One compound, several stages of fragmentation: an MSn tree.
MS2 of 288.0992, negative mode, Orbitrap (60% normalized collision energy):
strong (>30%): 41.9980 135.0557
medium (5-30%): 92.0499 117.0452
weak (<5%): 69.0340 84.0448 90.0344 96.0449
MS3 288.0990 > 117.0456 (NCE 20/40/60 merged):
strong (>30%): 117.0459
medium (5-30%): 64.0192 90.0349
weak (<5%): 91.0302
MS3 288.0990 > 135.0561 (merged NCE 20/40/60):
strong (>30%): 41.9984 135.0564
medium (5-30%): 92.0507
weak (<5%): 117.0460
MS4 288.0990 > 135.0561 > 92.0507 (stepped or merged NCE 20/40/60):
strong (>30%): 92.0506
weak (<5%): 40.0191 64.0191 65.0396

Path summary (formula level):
C14H14N3O4- -(C7H9NO4)-> C7H5N2-
C14H14N3O4- -(C7H7NO3)-> C7H7N2O- -(CHNO)-> C6H6N-
Adduct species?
[M-H]-
Formula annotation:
C14H15N3O4
Structure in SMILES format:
Cc1nc(C(=O)NCc2c(C)noc2C)ccc1C(=O)O
